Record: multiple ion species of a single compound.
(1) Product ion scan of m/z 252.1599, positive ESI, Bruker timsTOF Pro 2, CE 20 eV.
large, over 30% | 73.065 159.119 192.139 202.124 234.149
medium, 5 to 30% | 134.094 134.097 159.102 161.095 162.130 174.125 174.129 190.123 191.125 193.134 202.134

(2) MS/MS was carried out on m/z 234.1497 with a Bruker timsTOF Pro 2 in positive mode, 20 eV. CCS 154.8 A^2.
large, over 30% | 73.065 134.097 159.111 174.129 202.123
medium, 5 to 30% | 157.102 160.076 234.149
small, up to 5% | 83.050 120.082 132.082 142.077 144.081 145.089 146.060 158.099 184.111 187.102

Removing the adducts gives 251.1526 from 252.1599 as [M+H]+; 251.1530 from 234.1497 as [M+H-H2O]+.
Which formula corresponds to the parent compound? C14H21NO3. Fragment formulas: from the [M+H-H2O]+ precursor, 202.123 C13H16NO+, 174.129 C12H16N+, 160.076 C10H10NO+, 134.097 C9H12N+, 73.065 C4H9O+. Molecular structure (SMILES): COC(C)(C)C(=O)Nc1cc(CO)c(C)cc1C. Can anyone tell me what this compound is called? N-[5-(hydroxymethyl)-2,4-dimethylphenyl]-2-methoxy-2-methylpropanamide.
